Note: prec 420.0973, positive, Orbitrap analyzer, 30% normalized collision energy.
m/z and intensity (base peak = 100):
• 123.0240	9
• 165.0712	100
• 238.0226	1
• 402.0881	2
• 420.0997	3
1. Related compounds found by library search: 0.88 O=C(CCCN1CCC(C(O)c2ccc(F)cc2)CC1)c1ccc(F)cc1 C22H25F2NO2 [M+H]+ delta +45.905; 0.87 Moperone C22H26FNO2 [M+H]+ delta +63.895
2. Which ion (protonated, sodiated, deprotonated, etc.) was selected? [M+H]+
3. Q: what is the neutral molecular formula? C21H23BrFNO2
4. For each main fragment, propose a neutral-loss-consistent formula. 165.0712 C10H10FO+; 123.0240 C7H4FO+
5. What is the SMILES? C1CC(O)(c2ccc(Br)cc2)CCN1CCCC(=O)c1ccc(F)cc1
6. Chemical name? bromperidol
